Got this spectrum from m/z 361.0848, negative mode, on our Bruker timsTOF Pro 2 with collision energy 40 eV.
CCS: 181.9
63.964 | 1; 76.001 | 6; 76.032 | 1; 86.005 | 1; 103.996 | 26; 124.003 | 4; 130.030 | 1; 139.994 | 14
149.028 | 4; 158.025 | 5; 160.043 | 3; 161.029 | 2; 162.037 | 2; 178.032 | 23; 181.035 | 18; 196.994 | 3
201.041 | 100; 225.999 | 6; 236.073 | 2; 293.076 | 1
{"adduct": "[M-H]-", "formula": "C15H17F3N2O3S", "fragments": "139.994 C6H4O2S-; 103.996 C3F2NO-; 76.001 C2F2N-", "groups": "amide, sulfonamide, benzene ring, trifluoromethyl", "smiles": "C=CCN(C1CC1)S(=O)(=O)c1ccc(C(=O)NCC(F)(F)F)cc1"}
